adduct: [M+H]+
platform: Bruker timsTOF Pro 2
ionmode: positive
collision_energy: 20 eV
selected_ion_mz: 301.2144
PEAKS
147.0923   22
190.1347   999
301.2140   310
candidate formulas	C13H25FN6O (-0.9 ppm), C16H24N6 (+2.9 ppm), C20H28O2 (-6.0 ppm), C15H28N2O4 (+7.4 ppm), C17H29FO3 (-9.8 ppm); 10 CHNOPSFCl formulas within 10 ppm
formula	C16H24N6
smiles	n1ccc(CN2CCN(Cc3nnc(C)n3CC)CC2)cc1
